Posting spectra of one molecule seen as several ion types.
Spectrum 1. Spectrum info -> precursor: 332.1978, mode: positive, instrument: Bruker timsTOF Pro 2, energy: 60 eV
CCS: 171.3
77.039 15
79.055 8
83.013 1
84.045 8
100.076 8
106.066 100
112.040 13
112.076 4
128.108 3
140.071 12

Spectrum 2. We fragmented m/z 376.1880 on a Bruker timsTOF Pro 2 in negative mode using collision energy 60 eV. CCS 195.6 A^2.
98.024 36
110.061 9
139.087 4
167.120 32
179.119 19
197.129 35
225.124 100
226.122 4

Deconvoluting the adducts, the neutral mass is 331.1905 from 332.1978 as [M+H]+, 331.1898 from 376.1880 as [M+HCOO]-.
- Suggest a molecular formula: C18H25N3O3
- Annotate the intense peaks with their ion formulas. from the [M+H]+ precursor, 140.071 C7H10NO2+, 112.040 C5H6NO2+, 106.066 C7H8N+, 79.055 C6H7+, 77.039 C6H5+
- Please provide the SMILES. O=C(NCCCN1CCOCC1)C1CC(=O)N(c2ccccc2)C1
- Annotated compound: N-[3-(morpholin-4-yl)propyl]-5-oxo-1-phenylpyrrolidine-3-carboxamide
